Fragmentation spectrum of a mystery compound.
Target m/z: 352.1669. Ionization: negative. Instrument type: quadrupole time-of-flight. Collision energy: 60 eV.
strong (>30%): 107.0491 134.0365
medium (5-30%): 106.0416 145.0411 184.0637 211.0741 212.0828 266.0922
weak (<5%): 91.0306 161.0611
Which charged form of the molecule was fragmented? [M-H]-
Give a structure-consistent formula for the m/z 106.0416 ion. C5H4N3-
Candidate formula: C20H23N3O3
Count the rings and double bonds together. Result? 11
Which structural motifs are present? amide; benzene ring; pyridine
Proposed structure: CC(C(=O)Nc1ccc(NC(=O)c2ccccc2)nc1)C1CCOCC1
